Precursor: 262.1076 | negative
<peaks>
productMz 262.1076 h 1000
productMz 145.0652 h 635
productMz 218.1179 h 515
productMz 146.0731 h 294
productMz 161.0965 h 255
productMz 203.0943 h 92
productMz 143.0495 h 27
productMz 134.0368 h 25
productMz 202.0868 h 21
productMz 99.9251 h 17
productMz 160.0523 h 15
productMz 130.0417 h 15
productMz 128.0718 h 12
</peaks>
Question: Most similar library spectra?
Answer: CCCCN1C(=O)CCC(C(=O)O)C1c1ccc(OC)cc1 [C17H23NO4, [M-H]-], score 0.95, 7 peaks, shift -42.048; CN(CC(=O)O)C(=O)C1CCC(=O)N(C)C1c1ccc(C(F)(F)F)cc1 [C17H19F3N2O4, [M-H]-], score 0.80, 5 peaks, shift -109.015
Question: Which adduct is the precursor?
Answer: [M-H]-
Question: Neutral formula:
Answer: C14H17NO4
Question: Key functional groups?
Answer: carboxylic acid; lactam; methoxy; benzene ring
Question: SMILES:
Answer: COc1ccc(C2C(C(=O)O)CCC(=O)N2C)cc1
Question: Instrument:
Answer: Orbitrap ID-X
Question: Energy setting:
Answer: stepped or merged NCE 20/30/60
